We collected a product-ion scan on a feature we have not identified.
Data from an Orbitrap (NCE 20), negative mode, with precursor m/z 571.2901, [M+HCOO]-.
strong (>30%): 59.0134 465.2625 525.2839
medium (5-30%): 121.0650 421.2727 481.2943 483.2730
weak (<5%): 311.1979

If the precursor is [M+HCOO]-, then M = 571.2901 - 44.9982 = 526.2919 Da.
For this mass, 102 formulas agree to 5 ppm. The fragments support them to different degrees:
C25H43N4O6P -0.2 ppm, 100%
C28H34N10O +0.4 ppm, 100%
C30H45F3S2 +0.8 ppm, 100%
C31H42O7 -2.2 ppm, 98%
Result: C31H42O7 (-2.2 ppm, RDBE 11). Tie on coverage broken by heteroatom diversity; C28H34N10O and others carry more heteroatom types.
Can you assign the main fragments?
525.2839 C31H41O7-, loss of formic acid from the adduct (CH2O2)
483.2730 C29H39O6-, loss of C3H4O3
481.2943 C30H41O5-, loss of C2H2O4
465.2625 C29H37O5-, loss of C3H6O4
421.2727 C28H37O3-, loss of C4H6O6
121.0650 C8H9O-, loss of C24H34O8
59.0134 C2H3O2-, loss of C30H40O7; acetate or sugar cross-ring ion
Fragments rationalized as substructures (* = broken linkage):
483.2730 *OC1CC2(C)C(CCC3C4(C)C=CC(=O)C(C)C4C(O)C(=O)C32C)C1=C(CCC=C(C)C)C(=O)O
481.2943 *C(CCC=C(C)C)=C1C(OC(C)=O)CC2(C)C1CCC1C3(C)C=CC(=O)C(C)C3C(O)C(=O)C12C
465.2625 *C1CC2(C)C(CCC3C4(C)C=CC(=O)C(C)C4C(O)C(=O)C32C)C1=C(CCC=C(C)C)C(=O)O
421.2727 *C(CCC=C(C)C)=C1C(*)CC2(C)C1CCC1C3(C)C=CC(=O)C(C)C3C(O)C(=O)C12C
Class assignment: Steroid esters
The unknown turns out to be Helvolinic acid; its formula is C31H42O7 and its SMILES is CC(=O)OC1CC2(C)C(CCC3C4(C)C=CC(=O)C(C)C4C(O)C(=O)C32C)C1=C(CCC=C(C)C)C(=O)O.
